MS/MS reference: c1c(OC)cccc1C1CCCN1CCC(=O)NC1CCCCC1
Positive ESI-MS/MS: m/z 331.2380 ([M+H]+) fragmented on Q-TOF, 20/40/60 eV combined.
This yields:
strong [> 30 %] | 190.1232 [C12H16NO+], 331.2387 [C20H31N2O2+], 121.0652 [C8H9O+], 161.0967 [C11H13O+], 173.0966 [C12H13O+]
medium [5–30 %] | 91.0542 [C7H7+], 146.0731 [C10H10O+], 158.0731 [C11H10O+], 129.0699 [C10H9+]
weak [≤ 5 %] | 107.0492 [C7H7O+], 119.0494 [C8H7O+], 131.0496 [C9H7O+], 128.0620 [C10H8+], 105.0698 [C8H9+], 145.0650 [C10H9O+], 130.0761 [C10H10+]
